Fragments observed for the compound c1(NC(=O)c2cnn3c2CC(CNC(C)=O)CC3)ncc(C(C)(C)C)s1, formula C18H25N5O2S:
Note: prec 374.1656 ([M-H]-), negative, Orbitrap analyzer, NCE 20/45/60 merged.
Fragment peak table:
# Dominant, > 30 %
97.994 / 374.166
# Intermediate, 5–30 %
58.029 / 72.045 / 133.077 / 155.064 / 192.114 / 260.115
